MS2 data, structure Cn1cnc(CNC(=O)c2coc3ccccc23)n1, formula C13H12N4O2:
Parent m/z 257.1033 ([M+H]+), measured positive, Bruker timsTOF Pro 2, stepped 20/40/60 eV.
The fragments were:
145.0291 | 100 (C9H5O2+)
89.0387 | 34 (C7H5+)
96.0559 | 11 (C4H6N3+)
257.1041 | 6 (C13H13N4O2+)
239.0933 | 6 (C13H11N4O+)
117.0343 | 5 (C8H5O+)
CCS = 158.2
